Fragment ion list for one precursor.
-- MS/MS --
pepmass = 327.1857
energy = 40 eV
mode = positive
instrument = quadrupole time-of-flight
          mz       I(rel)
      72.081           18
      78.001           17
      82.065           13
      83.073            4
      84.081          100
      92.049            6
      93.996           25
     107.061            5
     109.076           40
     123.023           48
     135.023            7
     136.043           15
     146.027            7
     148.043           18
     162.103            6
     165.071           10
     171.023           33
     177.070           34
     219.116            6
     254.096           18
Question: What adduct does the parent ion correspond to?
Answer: [M+H]+
Question: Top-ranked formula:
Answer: C15H26N4O2S
Question: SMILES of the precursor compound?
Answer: Cc1cccc(NC2CCN(S(=O)(=O)N(C)C(C)C)CC2)n1
